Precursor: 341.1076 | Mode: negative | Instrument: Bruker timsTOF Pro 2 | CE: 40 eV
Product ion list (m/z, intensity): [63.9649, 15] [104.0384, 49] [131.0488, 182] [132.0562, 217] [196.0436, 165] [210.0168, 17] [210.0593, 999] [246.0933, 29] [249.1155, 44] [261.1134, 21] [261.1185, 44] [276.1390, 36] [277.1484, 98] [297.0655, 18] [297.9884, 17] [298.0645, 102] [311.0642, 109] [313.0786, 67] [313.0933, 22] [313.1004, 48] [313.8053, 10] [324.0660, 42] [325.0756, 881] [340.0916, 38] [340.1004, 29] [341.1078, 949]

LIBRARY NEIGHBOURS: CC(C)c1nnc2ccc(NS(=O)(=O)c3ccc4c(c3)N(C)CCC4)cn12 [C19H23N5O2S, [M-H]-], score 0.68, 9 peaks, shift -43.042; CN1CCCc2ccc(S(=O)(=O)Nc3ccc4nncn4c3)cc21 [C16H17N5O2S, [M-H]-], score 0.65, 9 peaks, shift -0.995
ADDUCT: [M-H]-
CANDIDATE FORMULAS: C17H18N4O2S (-0.5 ppm), C16H20ClFN2O3 (+0.7 ppm), C16H22O6S (+3.4 ppm); 74 CHNOPSFCl formulas within 10 ppm
FORMULA: C17H18N4O2S
FRAGMENTS: 325.0756 C16H13N4O2S-, 311.0642 C15H11N4O2S-, 210.0593 C10H12NO2S-, 196.0436 C9H10NO2S-, 132.0562 C7H6N3-
GROUPS: aniline nitrogen, sulfonamide, benzene ring, pyrazole
SMILES: CN1CCCc2ccc(S(=O)(=O)Nc3ccc4[nH]ncc4c3)cc21
